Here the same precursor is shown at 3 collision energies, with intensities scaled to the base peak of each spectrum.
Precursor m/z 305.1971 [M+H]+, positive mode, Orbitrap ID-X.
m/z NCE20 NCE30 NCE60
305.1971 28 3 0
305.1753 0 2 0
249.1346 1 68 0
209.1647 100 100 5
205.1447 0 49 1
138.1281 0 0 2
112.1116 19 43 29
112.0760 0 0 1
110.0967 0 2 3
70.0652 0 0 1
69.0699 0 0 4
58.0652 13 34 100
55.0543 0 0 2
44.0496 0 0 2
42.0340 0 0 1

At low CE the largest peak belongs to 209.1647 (C12H21N2O+); by high CE, 58.0652 (C3H8N+) is largest.
Assign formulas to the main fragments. 249.1346 C12H17N4O2+; 209.1647 C12H21N2O+; 205.1447 C11H17N4+; 112.1116 C7H14N+; 58.0652 C3H8N+. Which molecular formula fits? C16H24N4O2. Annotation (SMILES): CN1CC(CN2CCCC(COc3ncccn3)C2)CC1=O.
